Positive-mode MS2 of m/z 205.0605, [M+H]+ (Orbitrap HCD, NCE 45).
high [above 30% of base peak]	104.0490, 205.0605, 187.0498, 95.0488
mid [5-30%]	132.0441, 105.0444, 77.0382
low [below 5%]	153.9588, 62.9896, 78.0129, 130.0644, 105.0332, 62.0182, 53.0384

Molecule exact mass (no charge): 204.0535
Observed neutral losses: H2O (water) to 187.0498
Molecular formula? C10H8N2O3
Sum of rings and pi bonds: 8
Can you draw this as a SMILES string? c1ccccc1-n1cc(O)c(C(=O)O)n1
What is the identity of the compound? 4-hydroxy-1-phenyl-1H-pyrazole-3-carboxylic acid
